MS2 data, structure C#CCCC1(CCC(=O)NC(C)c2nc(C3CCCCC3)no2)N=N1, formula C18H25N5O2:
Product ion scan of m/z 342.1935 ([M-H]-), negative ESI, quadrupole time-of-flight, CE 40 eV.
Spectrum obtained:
* 147.0550	100 <C8H7N2O->
* 85.0407	46
* 108.0444	21 <C6H6NO->
* 215.0923	15
* 149.1053	12
* 164.0816	9 <C8H10N3O->
* 111.0215	8
* 190.0664	7
Ion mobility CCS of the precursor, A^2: 190.3
